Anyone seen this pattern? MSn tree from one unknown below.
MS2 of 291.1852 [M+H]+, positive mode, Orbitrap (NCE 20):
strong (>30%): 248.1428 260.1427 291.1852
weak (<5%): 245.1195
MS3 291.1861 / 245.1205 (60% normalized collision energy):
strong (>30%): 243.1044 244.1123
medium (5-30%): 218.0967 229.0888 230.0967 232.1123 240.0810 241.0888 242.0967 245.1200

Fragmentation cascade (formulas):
C20H23N2+, minus C2H8N gives C18H15N+
formula	C20H22N2
name	Azatadine
smiles	CN1CCC(=C2c3ccccc3CCc3cccnc32)CC1
